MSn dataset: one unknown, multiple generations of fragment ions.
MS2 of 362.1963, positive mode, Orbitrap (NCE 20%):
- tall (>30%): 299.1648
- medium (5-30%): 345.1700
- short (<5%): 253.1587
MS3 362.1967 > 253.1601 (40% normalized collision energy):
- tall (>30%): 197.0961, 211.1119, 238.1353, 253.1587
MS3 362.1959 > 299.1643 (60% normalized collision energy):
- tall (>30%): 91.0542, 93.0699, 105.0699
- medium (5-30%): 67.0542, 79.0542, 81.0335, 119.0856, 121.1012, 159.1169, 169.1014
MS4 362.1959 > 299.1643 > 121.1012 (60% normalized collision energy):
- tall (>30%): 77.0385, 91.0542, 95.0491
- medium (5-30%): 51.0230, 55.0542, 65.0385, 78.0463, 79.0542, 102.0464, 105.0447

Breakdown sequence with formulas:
C20H28NO5+ -(C2H7NO4)-> C18H21O+
C20H28NO5+ -(CH5NO2)-> C19H23O3+ -(C10H10O3)-> C9H13+
Question: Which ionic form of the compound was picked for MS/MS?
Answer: [M+NH4]+
Question: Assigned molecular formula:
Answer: C20H24O5
Question: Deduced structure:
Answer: O=C1OC23CCC1(C)C2(C)CCC(C)C31CC(c2ccoc2)OC1=O
Question: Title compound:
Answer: Isochiliolide lactone
Question: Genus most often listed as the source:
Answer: Conyza
